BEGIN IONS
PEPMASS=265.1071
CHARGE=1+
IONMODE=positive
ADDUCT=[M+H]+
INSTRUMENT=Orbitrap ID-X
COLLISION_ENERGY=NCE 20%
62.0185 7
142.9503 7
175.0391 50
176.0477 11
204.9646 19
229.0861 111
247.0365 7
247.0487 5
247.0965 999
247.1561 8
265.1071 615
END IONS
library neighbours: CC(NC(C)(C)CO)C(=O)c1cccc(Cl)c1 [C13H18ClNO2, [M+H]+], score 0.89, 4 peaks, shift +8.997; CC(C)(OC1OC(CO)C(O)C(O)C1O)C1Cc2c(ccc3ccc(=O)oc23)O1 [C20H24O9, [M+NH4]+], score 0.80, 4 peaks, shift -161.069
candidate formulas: C14H16O5 (+0.2 ppm), C15H20S2 (-3.1 ppm), C8H17N4O4P (+4.1 ppm); 11 CHNOPSFCl formulas within 5 ppm
formula: C14H16O5
rdbe: 7
np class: Shikimates and Phenylpropanoids > Coumarins
smiles: CC(C)(O)C(O)Cc1cc2ccc(=O)oc2cc1O
name: (+)-Peusedanol
